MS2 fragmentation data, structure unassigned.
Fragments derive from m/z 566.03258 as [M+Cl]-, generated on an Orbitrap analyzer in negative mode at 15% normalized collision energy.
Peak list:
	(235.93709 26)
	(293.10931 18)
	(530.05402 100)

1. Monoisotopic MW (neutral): 531.0631
2. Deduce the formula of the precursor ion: C21H21ClF3IN3O2-
3. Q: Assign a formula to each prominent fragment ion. 530.05402 C21H20F3IN3O2-; 235.93709 C6H4FIN-
4. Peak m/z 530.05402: C21H20F3IN3O2-
5. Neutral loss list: ClH (hydrogen chloride) to 530.05402
6. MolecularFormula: C21H21F3IN3O2
7. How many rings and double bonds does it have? 11
8. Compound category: Benzenoids > Benzene and substituted derivatives > Benzoic acids and derivatives
9. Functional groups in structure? amide, alcohol, secondary amine, aniline nitrogen, benzene ring, piperidine, aryl fluoride
10. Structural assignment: O=C(c1ccc(F)c(F)c1Nc1ccc(I)cc1F)N1CC(O)(C2CCCCN2)C1
11. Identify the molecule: Cobimetinib
